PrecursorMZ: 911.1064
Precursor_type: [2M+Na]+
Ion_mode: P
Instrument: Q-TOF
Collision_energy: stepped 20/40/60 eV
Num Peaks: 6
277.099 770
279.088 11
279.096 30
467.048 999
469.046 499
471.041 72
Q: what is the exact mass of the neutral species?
444.0580
Molecular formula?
C18H21ClN2O5S2
